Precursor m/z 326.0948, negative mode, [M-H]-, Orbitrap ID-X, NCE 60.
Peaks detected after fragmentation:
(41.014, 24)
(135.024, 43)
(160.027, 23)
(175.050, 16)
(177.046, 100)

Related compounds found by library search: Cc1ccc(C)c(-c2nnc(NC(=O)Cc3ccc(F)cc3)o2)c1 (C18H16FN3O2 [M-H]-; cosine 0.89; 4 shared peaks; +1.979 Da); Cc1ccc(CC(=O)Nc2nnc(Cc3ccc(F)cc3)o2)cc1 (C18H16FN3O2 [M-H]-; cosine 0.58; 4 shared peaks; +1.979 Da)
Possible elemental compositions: C11H22ClN3O4S (+0.4 ppm), C17H14FN3O3 (+0.5 ppm), C13H13N9S (+1.9 ppm), C12H15ClFN7O (+3.1 ppm); 30 CHNOPSFCl formulas within 5 ppm
What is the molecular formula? C17H14FN3O3
What's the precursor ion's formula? C17H13FN3O3-
Which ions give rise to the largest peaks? 41.014 CHN2-
Which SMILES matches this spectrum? COc1cccc(-c2nnc(NC(=O)Cc3ccc(F)cc3)o2)c1
